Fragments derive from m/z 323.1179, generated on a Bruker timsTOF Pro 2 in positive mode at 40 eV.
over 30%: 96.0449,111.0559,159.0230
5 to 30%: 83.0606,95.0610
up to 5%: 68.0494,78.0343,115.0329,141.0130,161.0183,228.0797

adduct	[M+H]+
formula	C14H18N4O3S
smiles	Cc1cnn(C)c1S(=O)(=O)N1CCC(Oc2ccncc2)C1
